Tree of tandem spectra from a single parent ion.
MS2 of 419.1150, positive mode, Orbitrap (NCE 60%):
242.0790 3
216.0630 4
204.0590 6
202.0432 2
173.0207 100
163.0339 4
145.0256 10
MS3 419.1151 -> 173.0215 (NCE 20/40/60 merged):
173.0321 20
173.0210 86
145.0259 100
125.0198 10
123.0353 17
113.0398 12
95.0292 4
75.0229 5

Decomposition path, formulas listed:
C20H18F3N4OS+ -(C12H14N4S)-> C8H4F3O+
{"adduct": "[M+H]+", "formula": "C20H17F3N4OS", "smiles": "c1cc(C(=O)N2CCN(c3ccc(-c4cccs4)nn3)CC2)ccc1C(F)(F)F"}
